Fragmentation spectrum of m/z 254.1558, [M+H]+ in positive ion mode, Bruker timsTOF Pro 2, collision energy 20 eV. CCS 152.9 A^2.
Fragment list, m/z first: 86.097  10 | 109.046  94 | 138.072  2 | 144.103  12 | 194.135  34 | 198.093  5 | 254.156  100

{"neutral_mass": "253.1478", "precursor_ion": "C14H21FNO2+", "fragments": "194.135 C12H17FN+, 144.103 C7H14NO2+, 109.046 C7H6F+", "neutral_losses": "C2H4O2 (acetic acid) to 194.135", "diagnostic_ions": "109.046 = fluorobenzyl", "formula": "C14H20FNO2", "rdbe": "5", "groups": "carboxylic acid; tertiary amine; benzene ring; aryl fluoride", "smiles": "CC(C)CN(CCC(=O)O)Cc1ccccc1F"}
